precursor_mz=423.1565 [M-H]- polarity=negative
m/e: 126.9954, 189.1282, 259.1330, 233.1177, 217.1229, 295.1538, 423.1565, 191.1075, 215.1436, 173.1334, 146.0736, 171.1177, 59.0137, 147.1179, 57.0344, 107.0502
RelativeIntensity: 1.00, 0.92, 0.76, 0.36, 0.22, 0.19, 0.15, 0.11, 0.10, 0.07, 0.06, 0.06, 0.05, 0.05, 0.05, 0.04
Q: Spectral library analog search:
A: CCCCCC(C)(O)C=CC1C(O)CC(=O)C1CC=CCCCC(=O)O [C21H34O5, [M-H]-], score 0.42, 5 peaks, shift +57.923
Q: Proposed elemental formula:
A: C22H29ClO6
Q: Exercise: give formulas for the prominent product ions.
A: 259.1330 C16H19O3-, 189.1282 C13H17O-, 126.9954 C6H4ClO-
Q: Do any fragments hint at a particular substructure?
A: 59.0137 = acetate or sugar cross-ring ion
Q: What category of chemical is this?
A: Lipids and lipid-like molecules > Fatty Acyls > Eicosanoids
Q: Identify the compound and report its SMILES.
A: O=C(O)CCCC=CCC1C(O)CC(O)C1C=CC(O)COc1cccc(Cl)c1
Q: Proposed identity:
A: cloprostenol
Q: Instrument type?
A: Orbitrap ID-X, MSn scans merged into one pseudo-MS2
Q: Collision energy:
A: stepped or merged NCE 20/30/40/60
